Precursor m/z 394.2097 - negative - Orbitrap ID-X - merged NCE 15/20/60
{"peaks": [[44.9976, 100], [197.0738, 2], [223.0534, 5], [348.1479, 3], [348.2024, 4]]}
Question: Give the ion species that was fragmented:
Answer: [M+HCOO]-
Question: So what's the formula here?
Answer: C17H27N5O3
Question: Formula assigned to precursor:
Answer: C18H28N5O5-
Question: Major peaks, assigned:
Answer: 348.2024 C17H26N5O3-
